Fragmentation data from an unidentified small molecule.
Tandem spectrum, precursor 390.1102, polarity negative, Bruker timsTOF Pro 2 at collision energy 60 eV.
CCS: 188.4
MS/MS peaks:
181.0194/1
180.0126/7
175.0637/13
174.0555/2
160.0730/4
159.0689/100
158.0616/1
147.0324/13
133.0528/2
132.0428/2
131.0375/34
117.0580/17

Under [M-H]-, neutral M equals 390.1102 + 1.0073 = 391.1175 Da.
Of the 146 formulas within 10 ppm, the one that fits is C16H20F3N3O3S (-0.7 ppm, RDBE 7).
Fragment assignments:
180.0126 C8H6NO2S-, loss of C8H13F3N2O
159.0689 C10H9NO-, loss of C6H10F3N2O2S
131.0375 C8H5NO-, loss of C8H14F3N2O2S
The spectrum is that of 7-{[4-(2,2,2-trifluoroethyl)piperazin-1-yl]sulfonyl}-2,3,4,5-tetrahydro-1H-1-benzazepin-2-one, C16H20F3N3O3S, SMILES O=C1CCCc2cc(S(=O)(=O)N3CCN(CC(F)(F)F)CC3)ccc2N1.
